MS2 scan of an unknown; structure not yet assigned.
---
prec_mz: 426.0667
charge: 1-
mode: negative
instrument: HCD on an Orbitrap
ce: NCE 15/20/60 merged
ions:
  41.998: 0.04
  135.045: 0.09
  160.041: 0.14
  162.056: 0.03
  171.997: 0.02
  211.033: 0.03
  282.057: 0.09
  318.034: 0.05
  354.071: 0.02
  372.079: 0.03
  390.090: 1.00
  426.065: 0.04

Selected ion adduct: [M+Cl]-
Proposed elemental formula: C20H19ClFNO4
Structure, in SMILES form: CC(=O)c1ccc2c(c1)C(NC(=O)c1ccc(F)c(Cl)c1)C(O)C(C)(C)O2
Structure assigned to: Tonabersat
